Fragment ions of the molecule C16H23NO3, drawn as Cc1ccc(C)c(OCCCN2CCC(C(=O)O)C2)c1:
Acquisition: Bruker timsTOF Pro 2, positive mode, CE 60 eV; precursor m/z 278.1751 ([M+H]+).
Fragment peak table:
<moz>68.0504 69.0334 70.0654 77.0388 79.0541 80.0512 81.0340 82.0654 83.0490 84.0806 86.0602 91.0548 98.0607 103.0546 105.0701 107.0489 110.0602 114.0557 128.0714 135.0813</moz>
<RelativeIntensity>5.7 5.2 13.1 21.7 15.6 6.5 3.3 14.9 6.2 5.9 3.7 11.1 3.1 12.3 28.9 3.0 16.7 2.6 100.0 3.0</RelativeIntensity>
<annotation>"C4H6N+" "C4H5O+" "C4H8N+" "C6H5+" "C6H7+" "C5H6N+" "C5H5O+" "C5H8N+" "C5H7O+" "C5H10N+" "C4H8NO+" "C7H7+" "C5H8NO+" "C8H7+" "C8H9+" "C7H7O+" "C6H8NO+" "C5H8NO2+" "C6H10NO2+" "C9H11O+"</annotation>
